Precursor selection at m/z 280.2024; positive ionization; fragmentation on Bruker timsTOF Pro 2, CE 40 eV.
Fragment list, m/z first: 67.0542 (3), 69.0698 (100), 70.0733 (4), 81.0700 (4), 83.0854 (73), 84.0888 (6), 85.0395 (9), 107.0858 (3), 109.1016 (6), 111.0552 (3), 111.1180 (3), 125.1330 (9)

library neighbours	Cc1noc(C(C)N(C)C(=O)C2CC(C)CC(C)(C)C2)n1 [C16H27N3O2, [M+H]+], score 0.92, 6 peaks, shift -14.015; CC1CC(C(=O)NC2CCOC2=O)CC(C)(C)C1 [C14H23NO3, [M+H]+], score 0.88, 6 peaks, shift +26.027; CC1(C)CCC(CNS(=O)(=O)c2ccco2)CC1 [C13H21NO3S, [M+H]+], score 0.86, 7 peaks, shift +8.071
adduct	[M+H]+
candidate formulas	C15H25N3O2 (+1.6 ppm), C13H30NO3P (-4.3 ppm), C10H26ClN7 (+4.7 ppm); 7 CHNOPSFCl formulas within 10 ppm
formula	C15H25N3O2
fragments	125.1330 C9H17+, 109.1016 C8H13+, 85.0395 C3H5N2O+, 83.0854 C6H11+, 69.0698 C5H9+
groups	amide
name	2-(4,4-dimethylcyclohexyl)-N-[1-(3-methyl-1,2,4-oxadiazol-5-yl)ethyl]acetamide
smiles	C1(C)(C)CCC(CC(=O)NC(C)c2nc(C)no2)CC1
